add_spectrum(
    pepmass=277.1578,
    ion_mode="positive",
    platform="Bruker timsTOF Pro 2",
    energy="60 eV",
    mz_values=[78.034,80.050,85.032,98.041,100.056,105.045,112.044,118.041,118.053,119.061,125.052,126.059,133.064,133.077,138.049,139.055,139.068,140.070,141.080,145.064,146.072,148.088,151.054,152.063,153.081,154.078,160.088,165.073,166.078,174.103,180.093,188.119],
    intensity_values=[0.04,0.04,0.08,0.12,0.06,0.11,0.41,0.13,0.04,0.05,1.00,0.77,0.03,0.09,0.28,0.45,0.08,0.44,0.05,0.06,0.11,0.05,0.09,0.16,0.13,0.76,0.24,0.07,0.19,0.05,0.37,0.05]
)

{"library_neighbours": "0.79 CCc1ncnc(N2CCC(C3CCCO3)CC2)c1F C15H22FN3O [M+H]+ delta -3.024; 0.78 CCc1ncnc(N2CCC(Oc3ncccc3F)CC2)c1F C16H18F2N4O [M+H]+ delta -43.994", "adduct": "[M+H]+", "formula": "C13H17FN6", "smiles": "n1cnc(CC)c(F)c1N1CCC(n2ccnn2)CC1"}
